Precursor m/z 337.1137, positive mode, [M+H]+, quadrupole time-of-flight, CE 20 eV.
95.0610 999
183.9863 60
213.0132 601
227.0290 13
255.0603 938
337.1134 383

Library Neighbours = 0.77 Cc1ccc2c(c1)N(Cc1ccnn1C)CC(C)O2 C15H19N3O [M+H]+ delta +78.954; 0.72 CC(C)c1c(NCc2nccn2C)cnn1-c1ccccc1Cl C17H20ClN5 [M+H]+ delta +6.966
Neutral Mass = 336.1056
Formula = C15H17FN4O2S
Fragments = 255.0603 C11H12FN2O2S+, 213.0132 C8H6FN2O2S+, 183.9863 C7H3FNO2S+
Smiles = CCCN(Cc1cnn(C)c1)S(=O)(=O)c1cccc(F)c1C#N
Name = 2-cyano-3-fluoro-N-[(1-methyl-1H-pyrazol-4-yl)methyl]-N-propylbenzene-1-sulfonamide
